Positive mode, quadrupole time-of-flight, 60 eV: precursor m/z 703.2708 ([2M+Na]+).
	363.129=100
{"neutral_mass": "340.1399", "formula": "C17H19F3N2O2"}
